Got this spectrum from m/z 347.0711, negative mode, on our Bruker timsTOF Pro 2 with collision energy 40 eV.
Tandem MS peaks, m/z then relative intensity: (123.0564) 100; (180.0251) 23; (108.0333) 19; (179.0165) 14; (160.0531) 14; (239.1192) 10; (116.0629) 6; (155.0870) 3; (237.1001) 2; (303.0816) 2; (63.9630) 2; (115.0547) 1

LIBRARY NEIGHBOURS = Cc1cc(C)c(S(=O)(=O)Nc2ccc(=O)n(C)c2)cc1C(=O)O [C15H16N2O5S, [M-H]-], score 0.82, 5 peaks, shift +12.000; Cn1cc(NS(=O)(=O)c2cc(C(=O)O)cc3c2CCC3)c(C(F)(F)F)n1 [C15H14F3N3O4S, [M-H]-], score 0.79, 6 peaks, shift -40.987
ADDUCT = [M-H]-
FORMULA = C16H16N2O5S
FRAGMENTS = 180.0251 C9H8O2S-; 179.0165 C9H7O2S-; 160.0531 C10H8O2-; 123.0564 C6H7N2O-; 108.0333 C5H4N2O-
NAME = 7-[(1-methyl-2-oxo-1,2-dihydropyridin-3-yl)sulfamoyl]-2,3-dihydro-1H-indene-5-carboxylic acid
SMILES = c12c(cc(C(=O)O)cc1S(=O)(=O)Nc1cccn(C)c1=O)CCC2
